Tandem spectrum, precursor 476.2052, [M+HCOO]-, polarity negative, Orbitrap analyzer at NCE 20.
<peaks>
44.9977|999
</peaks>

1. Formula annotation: C23H25N7O2
2. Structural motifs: amide; ketone; aniline nitrogen; benzene ring; piperazine; pyrazole; pyrimidine
3. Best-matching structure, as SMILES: CC(=O)c1ccc(N2CCN(C(=O)C3CN(c4cc(-n5cccn5)ncn4)C3)CC2)cc1
